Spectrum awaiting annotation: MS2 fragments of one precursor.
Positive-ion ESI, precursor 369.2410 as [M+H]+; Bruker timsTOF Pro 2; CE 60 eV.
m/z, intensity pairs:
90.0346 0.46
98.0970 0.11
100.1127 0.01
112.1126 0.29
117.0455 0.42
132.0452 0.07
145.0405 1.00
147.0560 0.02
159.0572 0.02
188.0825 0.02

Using [M+H]+, the arithmetic 369.2410 - 1.0073 gives 368.2337 Da for M.
Within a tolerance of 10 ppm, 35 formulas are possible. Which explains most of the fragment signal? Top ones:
C17H29FN6O2 +0.3 ppm, 100%
C18H33N4O2P -1.1 ppm, 99%
C12H30ClFN10 +2.7 ppm, 64%
C20H28N6O +3.4 ppm, 100%
Equal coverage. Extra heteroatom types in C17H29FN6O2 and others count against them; C20H28N6O stands (+3.4 ppm, RDBE 10).
Consistent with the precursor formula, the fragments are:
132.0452 C8H6NO+, loss of C12H23N5
112.1126 C7H14N+, loss of C13H15N5O
98.0970 C6H12N+, loss of C14H17N5O
90.0346 C6H4N+, loss of C14H25N5O
Parts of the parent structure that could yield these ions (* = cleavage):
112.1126 *CN1CCCCCC1
98.0970 *N1CCCCCC1
With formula C20H28N6O, the structure that explains the spectrum is O=C(c1ccccc1-n1cnnn1)N1CCCC(CN2CCCCCC2)C1.
Remember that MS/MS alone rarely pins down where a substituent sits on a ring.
